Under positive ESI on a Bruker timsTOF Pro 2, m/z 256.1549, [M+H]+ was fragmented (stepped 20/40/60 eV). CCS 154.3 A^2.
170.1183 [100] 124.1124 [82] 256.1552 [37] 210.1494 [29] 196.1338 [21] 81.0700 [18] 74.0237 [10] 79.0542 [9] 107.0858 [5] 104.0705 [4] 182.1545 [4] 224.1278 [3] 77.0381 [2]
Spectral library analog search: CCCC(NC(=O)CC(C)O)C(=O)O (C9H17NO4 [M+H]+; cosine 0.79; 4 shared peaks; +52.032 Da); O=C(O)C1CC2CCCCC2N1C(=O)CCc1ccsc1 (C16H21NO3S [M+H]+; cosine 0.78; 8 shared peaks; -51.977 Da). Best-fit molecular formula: C13H21NO4. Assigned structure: COC(C)C(=O)N1C(C(=O)O)CC2CCCCC21. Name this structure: 1-(2-methoxypropanoyl)-octahydro-1H-indole-2-carboxylic acid.
